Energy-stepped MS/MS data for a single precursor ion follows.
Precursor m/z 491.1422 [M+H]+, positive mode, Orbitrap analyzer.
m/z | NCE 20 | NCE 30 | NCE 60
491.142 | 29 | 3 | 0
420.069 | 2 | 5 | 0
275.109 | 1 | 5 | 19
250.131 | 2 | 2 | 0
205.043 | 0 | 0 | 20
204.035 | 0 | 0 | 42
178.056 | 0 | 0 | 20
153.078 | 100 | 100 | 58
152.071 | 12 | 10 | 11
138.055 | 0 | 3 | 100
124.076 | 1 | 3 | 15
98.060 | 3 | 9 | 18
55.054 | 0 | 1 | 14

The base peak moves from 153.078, C8H11NO2+, at the lowest energy to 138.055, C7H8NO2+, at the highest.
Which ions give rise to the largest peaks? 205.043 C10H9N2OS+; 178.056 C9H10N2S+; 153.078 C8H11NO2+; 152.071 C8H10NO2+; 138.055 C7H8NO2+; 124.076 C7H10NO+; 98.060 C5H8NO+; 55.054 C4H7+
Elemental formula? C22H26N4O5S2
Structure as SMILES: COc1ccc(NS(=O)(=O)c2cc(-c3nc(C)c(C(=O)N4CCCC4)s3)n(C)c2)c(OC)c1
